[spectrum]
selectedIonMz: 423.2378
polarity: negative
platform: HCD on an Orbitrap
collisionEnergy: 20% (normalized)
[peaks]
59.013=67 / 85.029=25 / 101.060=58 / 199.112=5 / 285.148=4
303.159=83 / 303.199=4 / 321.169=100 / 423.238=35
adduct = [M-H]-
formula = C23H36O7
fragments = 321.169 C18H25O5-; 303.159 C18H23O4-; 285.148 C18H21O3-; 199.112 C14H15O-; 101.060 C5H9O2-; 85.029 C4H5O2-; 59.013 C2H3O2-
class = Hydroxy acids and derivatives / Medium-chain hydroxy acids and derivatives
smiles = CCC(C)C(=O)OC1CC(O)C=C2C=CC(C)C(CCC(O)CC(O)CC(=O)O)C21
name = pravastatin
main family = Trichocomaceae
